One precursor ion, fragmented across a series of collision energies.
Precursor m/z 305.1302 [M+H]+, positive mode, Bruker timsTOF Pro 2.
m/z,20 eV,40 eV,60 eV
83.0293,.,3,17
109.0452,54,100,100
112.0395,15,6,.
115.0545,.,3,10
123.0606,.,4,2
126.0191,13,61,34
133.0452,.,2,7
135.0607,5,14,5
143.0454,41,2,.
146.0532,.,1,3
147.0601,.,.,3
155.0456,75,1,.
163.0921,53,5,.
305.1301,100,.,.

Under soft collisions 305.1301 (C16H18FN2O3+) leads; under hard collisions 109.0452 (C7H6F+) leads.
Question: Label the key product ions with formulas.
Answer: 163.0921 C11H12F+; 155.0456 C6H7N2O3+; 143.0454 C5H7N2O3+; 135.0607 C9H8F+; 126.0191 C5H4NO3+; 112.0395 C5H6NO2+; 109.0452 C7H6F+
Question: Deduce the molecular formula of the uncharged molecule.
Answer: C16H17FN2O3
Question: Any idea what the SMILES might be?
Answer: O=C(c1cc(CO)on1)N1CCCC1Cc1ccc(F)cc1
